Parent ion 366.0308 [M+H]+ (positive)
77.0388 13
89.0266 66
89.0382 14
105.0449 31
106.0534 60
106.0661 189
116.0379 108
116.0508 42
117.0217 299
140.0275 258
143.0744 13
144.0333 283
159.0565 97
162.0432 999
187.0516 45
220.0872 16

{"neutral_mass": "365.0237", "formula": "C15H12ClN3O4S", "fragments": "106.0661 C7H8N+; 89.0266 C6H3N+", "smiles": "Cc1ccc(NS(=O)(=O)c2ccc3[nH]c(=O)c(=O)[nH]c3c2)cc1Cl", "instrument": "Bruker timsTOF Pro 2", "collision_energy": "60 eV", "ccs": "184.1"}
